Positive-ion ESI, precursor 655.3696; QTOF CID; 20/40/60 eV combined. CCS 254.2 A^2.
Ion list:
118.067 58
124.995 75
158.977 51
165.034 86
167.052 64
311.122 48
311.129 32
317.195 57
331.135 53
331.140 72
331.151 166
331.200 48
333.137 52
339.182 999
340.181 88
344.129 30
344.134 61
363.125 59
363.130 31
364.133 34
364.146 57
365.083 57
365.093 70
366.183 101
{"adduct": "[2M+Na]+", "neutral_mass": "316.1899", "formula": "C17H24N4O2", "fragments": "118.067 C8H8N+", "groups": "urea, furan, pyrazole", "smiles": "CCCN(Cc1cnn(C)c1)C(=O)NC1CCCc2occc21"}
